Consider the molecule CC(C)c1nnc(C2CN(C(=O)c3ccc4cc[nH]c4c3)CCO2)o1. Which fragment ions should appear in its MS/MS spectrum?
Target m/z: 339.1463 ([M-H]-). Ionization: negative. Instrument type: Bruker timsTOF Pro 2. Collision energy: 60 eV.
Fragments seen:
84.046, 8 "C4H6NO-"
114.035, 15 "C8H4N-"
115.043, 100 "C8H5N-"
116.051, 30 "C8H6N-"
129.058, 6
141.046, 48 "C9H5N2-"
143.037, 6
144.046, 6 "C9H6NO-"
154.054, 11 "C10H6N2-"
155.062, 63 "C10H7N2-"
169.040, 11 "C10H5N2O-"
171.057, 55 "C10H7N2O-"
183.056, 13 "C11H7N2O-"
184.064, 10 "C11H8N2O-"
185.071, 5 "C11H9N2O-"
197.072, 16 "C12H9N2O-"
199.052, 19 "C11H7N2O2-"
199.089, 27 "C12H11N2O-"
227.084, 60 "C13H11N2O2-"
254.094, 41
